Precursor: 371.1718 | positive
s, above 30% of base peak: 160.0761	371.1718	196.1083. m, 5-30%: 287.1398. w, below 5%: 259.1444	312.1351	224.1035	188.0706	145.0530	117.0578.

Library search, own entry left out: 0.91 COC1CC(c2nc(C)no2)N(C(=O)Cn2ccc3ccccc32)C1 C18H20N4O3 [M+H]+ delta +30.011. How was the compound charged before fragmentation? [M+H]+. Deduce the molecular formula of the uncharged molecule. C19H22N4O4. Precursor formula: C19H23N4O4+. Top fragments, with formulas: 287.1398 C16H19N2O3+, 259.1444 C15H19N2O2+, 196.1083 C9H14N3O2+, 160.0761 C10H10NO+. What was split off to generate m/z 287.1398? C3H4N2O. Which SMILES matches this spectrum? COc1ccc2c(ccn2CC(=O)N2CC(OC)CC2c2nnc(C)o2)c1. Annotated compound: 2-(5-methoxy-1H-indol-1-yl)-1-[(2R,4S)-4-methoxy-2-(5-methyl-1,3,4-oxadiazol-2-yl)pyrrolidin-1-yl]ethan-1-one. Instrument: Bruker timsTOF Pro 2. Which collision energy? 20 eV. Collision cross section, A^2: 187.0.
